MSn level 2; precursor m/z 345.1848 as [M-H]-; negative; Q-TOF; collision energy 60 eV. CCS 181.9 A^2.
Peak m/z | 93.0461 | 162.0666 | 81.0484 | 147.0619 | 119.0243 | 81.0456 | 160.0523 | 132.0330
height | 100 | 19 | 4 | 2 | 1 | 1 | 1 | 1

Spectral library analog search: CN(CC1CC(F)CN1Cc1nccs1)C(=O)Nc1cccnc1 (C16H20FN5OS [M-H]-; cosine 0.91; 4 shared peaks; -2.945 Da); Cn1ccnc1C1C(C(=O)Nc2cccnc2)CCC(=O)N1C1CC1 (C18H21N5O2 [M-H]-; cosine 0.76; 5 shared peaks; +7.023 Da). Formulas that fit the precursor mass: C17H23FN6O (+1.0 ppm), C16H28ClFN4O (-4.3 ppm), C11H25F3N6O3 (-5.6 ppm), C19H29F3S (-6.2 ppm), C16H30F4OS (-9.5 ppm); 37 CHNOPSFCl formulas within 10 ppm. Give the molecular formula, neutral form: C17H23FN6O. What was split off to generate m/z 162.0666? C9H14FN3. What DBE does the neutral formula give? 9. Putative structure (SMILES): CN(CC1CC(F)CN1Cc1nccn1C)C(=O)Nc1cccnc1.
